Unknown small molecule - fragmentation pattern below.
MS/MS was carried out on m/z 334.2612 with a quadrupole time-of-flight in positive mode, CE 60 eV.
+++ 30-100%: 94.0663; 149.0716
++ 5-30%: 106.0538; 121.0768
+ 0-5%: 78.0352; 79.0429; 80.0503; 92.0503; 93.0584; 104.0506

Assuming [M+H]+, subtracting the adduct gives 334.2612 - 1.0073 = 333.2539 Da for the neutral.
Mass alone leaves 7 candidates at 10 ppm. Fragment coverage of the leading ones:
C15H32FN5O2 -0.2 ppm, 100%
C16H36N3O2P -1.8 ppm, 9%
C18H31N5O +3.2 ppm, 100%
Tied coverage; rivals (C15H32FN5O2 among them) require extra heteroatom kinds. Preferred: C18H31N5O, +3.2 ppm, RDBE 6.
Sub-formulas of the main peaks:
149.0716 C8H9N2O+, loss of C10H23N3
121.0768 C7H9N2+, loss of C11H23N3O
106.0538 C6H6N2+, loss of C12H26N3O
94.0663 C6H8N+, loss of C12H24N4O
93.0584 C6H7N+, loss of C12H25N4O
The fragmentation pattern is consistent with CCN1CCN(CC(C)CNC(=O)c2ccc(N(C)C)nc2)CC1, formula C18H31N5O.
